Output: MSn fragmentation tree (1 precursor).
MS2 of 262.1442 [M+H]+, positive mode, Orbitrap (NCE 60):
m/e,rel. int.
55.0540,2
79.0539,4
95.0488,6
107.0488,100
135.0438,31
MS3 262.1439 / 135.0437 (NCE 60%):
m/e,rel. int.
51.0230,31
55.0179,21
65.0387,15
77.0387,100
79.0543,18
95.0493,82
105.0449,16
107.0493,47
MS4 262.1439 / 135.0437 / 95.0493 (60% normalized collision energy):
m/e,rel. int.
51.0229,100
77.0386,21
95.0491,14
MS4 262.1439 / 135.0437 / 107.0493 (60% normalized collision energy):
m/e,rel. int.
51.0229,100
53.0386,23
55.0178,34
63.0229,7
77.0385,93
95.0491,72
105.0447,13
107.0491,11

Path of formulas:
C15H20NO3+, minus C7H13NO gives C8H7O2+, minus C2O gives C6H7O+
C15H20NO3+, minus C7H13NO gives C8H7O2+, minus CO gives C7H7O+
formula: C15H19NO3
smiles: O=C(CCC1CCC1)NCc1ccc(C(=O)O)cc1
